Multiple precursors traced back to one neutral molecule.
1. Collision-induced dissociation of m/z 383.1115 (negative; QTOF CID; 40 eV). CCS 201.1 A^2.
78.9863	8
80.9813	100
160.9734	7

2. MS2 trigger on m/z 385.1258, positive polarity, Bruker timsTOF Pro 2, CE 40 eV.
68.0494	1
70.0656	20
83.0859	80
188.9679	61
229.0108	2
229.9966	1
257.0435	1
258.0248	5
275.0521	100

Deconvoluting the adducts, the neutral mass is 384.1188 from 383.1115 as [M-H]-, 384.1185 from 385.1258 as [M+H]+.
{"formula": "C17H24N2O4S2", "fragments": "from the [M+H]+ precursor, 275.0521 C10H15N2O3S2+; 258.0248 C10H12NO3S2+; 188.9679 C6H5O3S2+; 83.0859 C6H11+; 70.0656 C4H8N+", "smiles": "CS(=O)(=O)c1cc(C(=O)NC2CCN(C(=O)C3CCCCC3)C2)cs1"}
